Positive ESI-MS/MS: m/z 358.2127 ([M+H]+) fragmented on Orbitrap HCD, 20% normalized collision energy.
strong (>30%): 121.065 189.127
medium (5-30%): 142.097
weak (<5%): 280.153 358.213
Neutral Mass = 357.2052
Formula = C20H27N3O3
Smiles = COc1ccccc1C1(C(=O)N2CCN3C(=O)NCC3C2)CCCCC1
